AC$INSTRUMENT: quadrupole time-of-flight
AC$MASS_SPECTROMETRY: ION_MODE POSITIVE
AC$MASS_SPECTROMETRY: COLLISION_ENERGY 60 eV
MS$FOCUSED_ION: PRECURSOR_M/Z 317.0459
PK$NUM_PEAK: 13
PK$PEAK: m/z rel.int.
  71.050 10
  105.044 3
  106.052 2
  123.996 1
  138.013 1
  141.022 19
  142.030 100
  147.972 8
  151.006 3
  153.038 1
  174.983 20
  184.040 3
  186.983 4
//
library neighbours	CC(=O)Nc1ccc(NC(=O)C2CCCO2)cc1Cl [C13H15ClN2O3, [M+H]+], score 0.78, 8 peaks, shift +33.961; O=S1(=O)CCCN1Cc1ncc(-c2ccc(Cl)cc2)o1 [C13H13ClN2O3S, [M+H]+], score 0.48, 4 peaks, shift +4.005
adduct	[M+H]+
candidate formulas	C13H14Cl2N2O3 (+1.5 ppm), C11H19Cl2O4P (-3.7 ppm), C9H14FO9P (+8.5 ppm), C9H9F5N4OS (-9.8 ppm); 88 CHNOPSFCl formulas within 10 ppm
formula	C13H14Cl2N2O3
fragments	186.983 C7H5Cl2N2+, 174.983 C6H5Cl2N2+, 141.022 C6H6ClN2+, 71.050 C4H7O+
smiles	CC(=O)Nc1cc(Cl)c(NC(=O)C2CCCO2)c(Cl)c1
name	(2R)-N-(2,6-dichloro-4-acetamidophenyl)oxolane-2-carboxamide
